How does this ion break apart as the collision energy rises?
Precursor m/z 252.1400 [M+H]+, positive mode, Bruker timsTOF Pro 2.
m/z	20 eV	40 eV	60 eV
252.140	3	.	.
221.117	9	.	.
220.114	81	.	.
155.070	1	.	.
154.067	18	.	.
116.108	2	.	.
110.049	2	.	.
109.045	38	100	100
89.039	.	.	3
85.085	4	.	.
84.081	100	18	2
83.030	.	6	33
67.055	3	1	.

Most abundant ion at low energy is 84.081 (C5H10N+); at high energy it is 109.045 (C7H6F+).
Identify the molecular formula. C14H18FNO2
Propose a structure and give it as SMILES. C(C(=O)NC1CCC1COC)c1cccc(F)c1
